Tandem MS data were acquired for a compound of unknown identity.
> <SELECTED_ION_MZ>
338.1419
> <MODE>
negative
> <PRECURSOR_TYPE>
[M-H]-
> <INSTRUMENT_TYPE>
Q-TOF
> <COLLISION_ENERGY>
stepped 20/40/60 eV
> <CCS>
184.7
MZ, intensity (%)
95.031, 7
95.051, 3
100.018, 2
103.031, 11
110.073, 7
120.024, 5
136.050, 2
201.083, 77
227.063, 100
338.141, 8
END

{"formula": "C18H18FN5O", "smiles": "Cc1nn(C)cc1NC(=O)NC(c1cccc(F)c1)c1ccccn1"}
